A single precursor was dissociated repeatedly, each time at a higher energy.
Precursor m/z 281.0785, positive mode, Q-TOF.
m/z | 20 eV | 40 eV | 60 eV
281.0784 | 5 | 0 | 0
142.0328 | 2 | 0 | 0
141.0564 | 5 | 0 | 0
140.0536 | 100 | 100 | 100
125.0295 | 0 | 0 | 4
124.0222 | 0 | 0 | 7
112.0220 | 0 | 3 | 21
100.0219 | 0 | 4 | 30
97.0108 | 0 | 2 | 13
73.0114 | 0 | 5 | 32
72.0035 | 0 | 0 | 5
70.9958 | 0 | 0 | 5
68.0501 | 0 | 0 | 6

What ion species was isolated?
[M+H]+
Annotated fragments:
140.0536 C7H10NS+; 112.0220 C5H6NS+; 100.0219 C4H6NS+; 97.0108 C5H5S+
Formula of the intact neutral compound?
C13H16N2OS2
Best-matching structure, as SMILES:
c1csc(CC(=O)NC(C)(C)c2nc(C)cs2)c1
Identified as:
N-[2-(4-methyl-1,3-thiazol-2-yl)propan-2-yl]-2-(thiophen-2-yl)acetamide
